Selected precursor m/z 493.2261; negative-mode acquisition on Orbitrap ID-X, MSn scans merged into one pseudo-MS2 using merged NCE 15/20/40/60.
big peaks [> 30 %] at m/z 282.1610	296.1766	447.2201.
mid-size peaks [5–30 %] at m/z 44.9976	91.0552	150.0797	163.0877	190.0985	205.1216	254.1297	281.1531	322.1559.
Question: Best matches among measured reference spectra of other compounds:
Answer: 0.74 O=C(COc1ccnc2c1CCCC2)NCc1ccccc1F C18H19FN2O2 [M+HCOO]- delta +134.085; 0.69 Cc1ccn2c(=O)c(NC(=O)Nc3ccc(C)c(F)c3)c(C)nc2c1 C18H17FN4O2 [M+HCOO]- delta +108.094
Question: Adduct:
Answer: [M+HCOO]-
Question: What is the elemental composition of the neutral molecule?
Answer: C26H29FN4O2
Question: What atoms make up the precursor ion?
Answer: C27H30FN4O4-
Question: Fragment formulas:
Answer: 447.2201 C26H28FN4O2-, 296.1766 C18H22N3O-, 282.1610 C17H20N3O-
Question: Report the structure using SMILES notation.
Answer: CC(C)c1nc2c(c(=O)n1CC(=O)NCc1ccc(F)cc1)CCN(Cc1ccccc1)C2
